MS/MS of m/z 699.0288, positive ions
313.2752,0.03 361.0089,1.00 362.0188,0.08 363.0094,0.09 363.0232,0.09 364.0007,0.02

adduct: [2M+Na]+
formula: C14H11FN2O3S2
instrument: Bruker timsTOF Pro 2
collision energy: 40 eV
ccs: 235.7
